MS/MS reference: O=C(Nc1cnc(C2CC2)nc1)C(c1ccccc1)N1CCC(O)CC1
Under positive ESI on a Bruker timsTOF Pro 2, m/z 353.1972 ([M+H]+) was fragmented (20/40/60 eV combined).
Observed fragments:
353.1975: 100 [C20H25N4O2+]
190.1229: 75 [C12H16NO+]
224.1184: 52 [C14H14N3+]
91.0547: 26 [C7H7+]
197.1075: 16 [C13H13N2+]
119.0608: 10 [C7H7N2+]
146.0717: 10 [C8H8N3+]
225.1157: 10 [C13H13N4+]
102.0918: 8 [C5H12NO+]
252.1134: 7 [C15H14N3O+]
130.0656: 7 [C9H8N+]
158.0603: 6 [C10H8NO+]
92.0522: 5
84.0814: 4 [C5H10N+]
103.0549: 4 [C8H7+]
335.1872: 4 [C20H23N4O+]
107.0607: 3 [C6H7N2+]
157.0764: 3 [C10H9N2+]
133.0638: 2
185.0714: 2 [C11H9N2O+]
Collision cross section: 195.9
